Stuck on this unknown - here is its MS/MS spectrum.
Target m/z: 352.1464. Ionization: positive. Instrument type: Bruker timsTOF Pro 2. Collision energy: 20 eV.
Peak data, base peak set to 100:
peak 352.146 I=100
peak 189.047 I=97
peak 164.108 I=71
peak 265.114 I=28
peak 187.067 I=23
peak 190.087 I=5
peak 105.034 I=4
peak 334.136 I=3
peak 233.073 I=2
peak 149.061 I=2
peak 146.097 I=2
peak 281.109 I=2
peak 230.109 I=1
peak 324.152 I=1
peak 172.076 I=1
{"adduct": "[M+H]+", "neutral_mass": "351.1383", "fragments": "190.087 C11H12NO2+; 189.047 C10H6FN2O+", "formula": "C20H18FN3O2", "smiles": "c1ccc(C2CN(C(=O)c3c[nH]nc3-c3ccc(F)cc3)CCO2)cc1", "name": "4-[3-(4-fluorophenyl)-1H-pyrazole-4-carbonyl]-2-phenylmorpholine"}
